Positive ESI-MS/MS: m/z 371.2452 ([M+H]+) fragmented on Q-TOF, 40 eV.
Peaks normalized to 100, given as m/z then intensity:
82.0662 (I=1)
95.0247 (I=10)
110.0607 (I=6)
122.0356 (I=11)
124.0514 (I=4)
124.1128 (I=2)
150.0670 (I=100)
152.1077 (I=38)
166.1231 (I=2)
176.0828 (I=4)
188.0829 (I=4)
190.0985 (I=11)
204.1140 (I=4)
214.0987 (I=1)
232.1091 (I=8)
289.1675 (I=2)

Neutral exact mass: 370.2369. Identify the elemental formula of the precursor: C21H31N4O2+. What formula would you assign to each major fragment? 190.0985 C10H12N3O+; 152.1077 C9H14NO+; 150.0670 C7H8N3O+; 122.0356 C5H4N3O+; 95.0247 C4H3N2O+. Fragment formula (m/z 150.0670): C7H8N3O+. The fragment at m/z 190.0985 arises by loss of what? C11H19NO. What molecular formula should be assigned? C21H30N4O2. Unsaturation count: 9. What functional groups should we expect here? lactam, aniline nitrogen, piperidine. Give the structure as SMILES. O=C1CCC2CN(c3cncc(OC4CCCCC4)n3)CCC2N1C1CC1.
